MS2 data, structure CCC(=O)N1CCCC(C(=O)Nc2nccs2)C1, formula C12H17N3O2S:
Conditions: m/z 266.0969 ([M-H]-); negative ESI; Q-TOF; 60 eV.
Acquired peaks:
65.0141 0.08
71.0515 0.12 <C4H7O->
97.9945 0.23 <C3H2N2S->
98.0615 0.54 <C5H8NO->
152.0829 1.00
208.1079 0.08
